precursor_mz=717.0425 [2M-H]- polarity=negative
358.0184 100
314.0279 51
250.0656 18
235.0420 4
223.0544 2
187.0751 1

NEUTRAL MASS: 359.0246
FORMULA: C12H13N3O6S2
SMILES: Cn1ncc(NS(=O)(=O)c2ccc(S(C)(=O)=O)cc2)c1C(=O)O
NAME: 4-(4-methanesulfonylbenzenesulfonamido)-1-methyl-1H-pyrazole-5-carboxylic acid
INSTRUMENT: Bruker timsTOF Pro 2
COLLISION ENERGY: 20/40/60 eV combined
CCS: 235.3
